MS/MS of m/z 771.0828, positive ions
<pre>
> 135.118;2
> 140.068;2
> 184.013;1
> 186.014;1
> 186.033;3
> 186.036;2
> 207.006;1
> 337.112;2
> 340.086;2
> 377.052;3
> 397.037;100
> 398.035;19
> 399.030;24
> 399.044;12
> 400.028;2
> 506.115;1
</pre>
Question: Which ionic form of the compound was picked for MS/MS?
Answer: [2M+Na]+
Question: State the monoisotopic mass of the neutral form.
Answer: 374.0470
Question: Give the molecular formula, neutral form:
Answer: C18H12ClFN2O4
Question: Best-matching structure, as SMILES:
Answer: O=C(Nc1cc2c(cc1Cl)OCCO2)c1cc(-c2ccccc2F)on1
Question: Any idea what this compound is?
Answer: N-(7-chloro-2,3-dihydro-1,4-benzodioxin-6-yl)-5-(2-fluorophenyl)-1,2-oxazole-3-carboxamide
Question: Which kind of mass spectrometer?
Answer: Bruker timsTOF Pro 2
Question: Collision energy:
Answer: 60 eV
Question: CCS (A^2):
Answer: 274.9
